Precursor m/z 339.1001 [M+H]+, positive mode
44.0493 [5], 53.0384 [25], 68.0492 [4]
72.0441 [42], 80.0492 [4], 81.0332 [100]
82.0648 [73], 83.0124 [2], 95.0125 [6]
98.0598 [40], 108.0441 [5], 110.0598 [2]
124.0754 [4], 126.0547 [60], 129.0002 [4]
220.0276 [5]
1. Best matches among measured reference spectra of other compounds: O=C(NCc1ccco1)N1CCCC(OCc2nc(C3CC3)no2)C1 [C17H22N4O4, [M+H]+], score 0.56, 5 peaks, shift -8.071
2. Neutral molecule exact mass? 338.0936
3. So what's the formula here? C15H18N2O5S
4. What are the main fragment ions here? 126.0547 C6H8NO2+; 98.0598 C5H8NO+; 82.0648 C5H8N+; 81.0332 C5H5O+; 72.0441 C3H6NO+
5. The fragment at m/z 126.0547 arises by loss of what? C9H11NO3S
6. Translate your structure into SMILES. CN(C)C(=O)c1ccc(S(=O)(=O)N(Cc2ccco2)C2CC2)o1
7. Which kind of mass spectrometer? Orbitrap ID-X
8. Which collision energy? NCE 60
